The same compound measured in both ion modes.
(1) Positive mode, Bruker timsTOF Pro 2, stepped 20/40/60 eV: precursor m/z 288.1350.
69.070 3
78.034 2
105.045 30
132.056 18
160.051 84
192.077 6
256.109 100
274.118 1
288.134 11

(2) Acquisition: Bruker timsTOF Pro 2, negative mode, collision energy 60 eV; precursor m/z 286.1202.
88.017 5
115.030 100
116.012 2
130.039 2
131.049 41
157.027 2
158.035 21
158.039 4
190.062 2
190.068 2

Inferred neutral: 287.1277 from 288.1350 as [M+H]+, 287.1275 from 286.1202 as [M-H]-
formula: C15H17N3O3
fragments: from the [M+H]+ precursor, 256.109 C14H14N3O2+; 192.077 C9H10N3O2+; 160.051 C8H6N3O+; 132.056 C7H6N3+
smiles: COC(=O)c1cccc2[nH]c(NC(=O)C3CC(C)C3)nc12
